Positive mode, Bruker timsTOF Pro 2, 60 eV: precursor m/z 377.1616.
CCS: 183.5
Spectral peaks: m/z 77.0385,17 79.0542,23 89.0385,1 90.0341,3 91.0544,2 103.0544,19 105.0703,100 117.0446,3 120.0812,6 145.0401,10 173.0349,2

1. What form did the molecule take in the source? [M+H]+
2. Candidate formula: C21H20N4O3
3. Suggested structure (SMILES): O=C(NCc1cccc(CN2CCCC2=O)c1)c1n[nH]c2ccccc2c1=O
